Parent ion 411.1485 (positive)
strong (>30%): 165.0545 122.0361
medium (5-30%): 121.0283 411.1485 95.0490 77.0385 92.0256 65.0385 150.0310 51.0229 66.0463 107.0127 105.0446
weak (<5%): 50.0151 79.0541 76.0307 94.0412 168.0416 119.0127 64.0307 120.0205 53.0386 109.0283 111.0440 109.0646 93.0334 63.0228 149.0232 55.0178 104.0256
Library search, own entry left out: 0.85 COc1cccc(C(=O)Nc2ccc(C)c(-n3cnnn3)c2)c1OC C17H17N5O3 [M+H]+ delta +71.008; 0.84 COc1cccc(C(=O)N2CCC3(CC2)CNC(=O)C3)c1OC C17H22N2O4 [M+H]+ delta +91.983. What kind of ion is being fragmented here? [M+H]+. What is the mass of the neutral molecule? 410.1413. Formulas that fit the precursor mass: C21H22N4O3S (-0.1 ppm), C18H23FN4O4S (-2.9 ppm), C11H28FN4O7PS (+2.9 ppm), C22H23N2O4P (+4.1 ppm); 86 CHNOPSFCl formulas within 5 ppm. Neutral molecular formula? C21H22N4O3S. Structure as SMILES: COc1cccc(C(=O)N2CCN(c3ccc(-c4cccs4)nn3)CC2)c1OC. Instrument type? Orbitrap ID-X, MSn scans merged into one pseudo-MS2. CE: stepped or merged NCE 20/30/40/60.
